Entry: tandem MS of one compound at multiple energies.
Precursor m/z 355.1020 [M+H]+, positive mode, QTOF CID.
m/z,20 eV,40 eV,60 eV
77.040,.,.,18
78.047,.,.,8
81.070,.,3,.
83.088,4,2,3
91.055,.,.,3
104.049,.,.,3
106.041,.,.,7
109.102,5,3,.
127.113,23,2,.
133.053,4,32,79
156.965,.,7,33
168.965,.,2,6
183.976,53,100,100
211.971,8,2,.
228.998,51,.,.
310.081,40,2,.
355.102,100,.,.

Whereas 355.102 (C16H24BrN2O2+) is the most intense fragment under gentle conditions, 183.976 (C7H7BrN+) prevails under harsh ones.
Based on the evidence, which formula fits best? C16H23BrN2O2. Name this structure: 2-(3-bromophenyl)-2-{[1-(oxan-4-yl)propan-2-yl]amino}acetamide. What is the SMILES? CC(CC1CCOCC1)NC(C(N)=O)c1cccc(Br)c1.
